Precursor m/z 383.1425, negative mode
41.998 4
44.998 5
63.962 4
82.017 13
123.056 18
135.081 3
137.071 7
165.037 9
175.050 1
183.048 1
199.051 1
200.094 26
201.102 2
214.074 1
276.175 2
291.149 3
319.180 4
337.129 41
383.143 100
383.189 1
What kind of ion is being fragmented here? [M-H]-. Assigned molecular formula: C21H24N2O3S. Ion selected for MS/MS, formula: C21H23N2O3S-. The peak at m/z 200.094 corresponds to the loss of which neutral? C9H11O2S. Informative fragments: 41.998 = cyanate. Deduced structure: Cc1cc(C)c(S(=O)(=O)Nc2cc3c4c(c2)C(C)C(=O)N4CCC3)c(C)c1. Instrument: Orbitrap ID-X. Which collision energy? merged NCE 20/60.
